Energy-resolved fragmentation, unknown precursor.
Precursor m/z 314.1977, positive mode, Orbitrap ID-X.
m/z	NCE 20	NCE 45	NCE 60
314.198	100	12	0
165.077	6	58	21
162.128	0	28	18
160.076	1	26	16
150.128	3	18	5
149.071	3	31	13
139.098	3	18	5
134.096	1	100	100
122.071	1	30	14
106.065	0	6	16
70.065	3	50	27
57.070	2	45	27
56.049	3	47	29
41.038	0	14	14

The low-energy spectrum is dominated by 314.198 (C17H24N5O+), the high-energy spectrum by 134.096 (C9H12N+).
Q: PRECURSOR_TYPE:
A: [M+H]+
Q: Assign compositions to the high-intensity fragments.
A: 165.077 C7H9N4O+, 160.076 C10H10NO+, 150.128 C10H16N+, 149.071 C8H9N2O+, 139.098 C6H11N4+, 134.096 C9H12N+, 122.071 C6H8N3+, 70.065 C4H8N+
Q: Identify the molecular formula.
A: C17H23N5O
Q: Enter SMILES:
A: CC(C)(C)c1ccc(NC(=O)N2CC(Cn3ccnn3)C2)cc1
